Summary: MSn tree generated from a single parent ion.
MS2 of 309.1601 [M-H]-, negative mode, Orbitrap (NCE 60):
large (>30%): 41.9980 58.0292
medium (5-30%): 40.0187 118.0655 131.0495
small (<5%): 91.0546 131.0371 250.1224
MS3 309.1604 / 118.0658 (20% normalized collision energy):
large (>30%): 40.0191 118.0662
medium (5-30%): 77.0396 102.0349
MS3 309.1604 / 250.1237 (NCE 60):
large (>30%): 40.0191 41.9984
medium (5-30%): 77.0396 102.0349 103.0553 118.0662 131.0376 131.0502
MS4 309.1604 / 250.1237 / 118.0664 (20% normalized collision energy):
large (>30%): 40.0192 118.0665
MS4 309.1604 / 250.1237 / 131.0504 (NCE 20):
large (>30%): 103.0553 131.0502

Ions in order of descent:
C19H21N2O2-, minus C11H13NO2 gives C8H8N-
C19H21N2O2-, minus C2H5NO gives C17H16NO-, minus C9H8O gives C8H8N-
C19H21N2O2-, minus C2H5NO gives C17H16NO-, minus C8H9N gives C9H7O-
Deduce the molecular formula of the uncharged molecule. C19H22N2O2. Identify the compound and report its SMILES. CC(=O)NC(Cc1ccccc1)C(=O)NC(C)c1ccccc1. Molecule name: 2-(acetylamino)-3-phenyl-N-(1-phenylethyl)propanamide.
